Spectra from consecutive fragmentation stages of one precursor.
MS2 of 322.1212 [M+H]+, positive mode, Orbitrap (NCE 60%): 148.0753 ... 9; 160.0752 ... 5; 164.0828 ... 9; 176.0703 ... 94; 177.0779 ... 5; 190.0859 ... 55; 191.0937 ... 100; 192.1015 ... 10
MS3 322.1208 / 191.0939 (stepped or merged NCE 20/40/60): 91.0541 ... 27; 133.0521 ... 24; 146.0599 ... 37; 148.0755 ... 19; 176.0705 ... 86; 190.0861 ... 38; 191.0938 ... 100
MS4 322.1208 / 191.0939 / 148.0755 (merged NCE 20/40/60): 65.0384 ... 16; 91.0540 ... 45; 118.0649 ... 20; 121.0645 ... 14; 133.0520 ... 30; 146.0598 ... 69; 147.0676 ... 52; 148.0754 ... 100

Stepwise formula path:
C15H20N3O3S+, minus C4H7N2OS gives C11H13NO2+, minus C2H3O gives C9H10NO+
Q: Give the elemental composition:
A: C15H19N3O3S
Q: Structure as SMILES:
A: COCc1nsc(N2CCc3cc(OC)c(OC)cc3C2)n1
